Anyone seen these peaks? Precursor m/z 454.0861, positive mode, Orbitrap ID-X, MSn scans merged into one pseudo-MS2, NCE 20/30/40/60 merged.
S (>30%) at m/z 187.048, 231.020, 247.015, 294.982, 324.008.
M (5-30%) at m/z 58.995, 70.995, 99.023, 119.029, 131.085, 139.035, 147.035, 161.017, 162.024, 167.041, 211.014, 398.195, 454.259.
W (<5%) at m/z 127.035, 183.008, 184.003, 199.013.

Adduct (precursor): [M+H]+. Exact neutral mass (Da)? 453.0793. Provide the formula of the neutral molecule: C20H18F3N3O2S2. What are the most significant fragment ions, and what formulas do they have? 324.008 C10H9F3N3O2S2+; 294.982 C9H6F3N2O2S2+; 231.020 C9H6F3N2S+; 211.014 C9H5F2N2S+; 162.024 C8H6N2S+; 161.017 C8H5N2S+; 131.085 C10H11+; 99.023 C8H3+. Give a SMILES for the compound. Cc1sc(-c2cc(C(F)(F)F)[nH]n2)cc1S(=O)(=O)N1CC=C(c2ccccc2)CC1.
